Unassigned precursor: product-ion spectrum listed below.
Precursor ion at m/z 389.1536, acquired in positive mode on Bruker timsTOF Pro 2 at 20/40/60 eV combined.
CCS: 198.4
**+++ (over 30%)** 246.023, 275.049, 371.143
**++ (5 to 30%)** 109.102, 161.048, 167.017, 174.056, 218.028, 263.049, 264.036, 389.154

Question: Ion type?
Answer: [M+H]+
Question: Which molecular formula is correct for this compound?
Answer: C20H24N2O4S
Question: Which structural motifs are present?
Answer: amide; alcohol; benzene ring; piperidine; thiazole
Question: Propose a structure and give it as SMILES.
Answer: CCCC1(O)CCN(C(=O)c2csc(-c3ccc4c(c3)OCCO4)n2)CC1
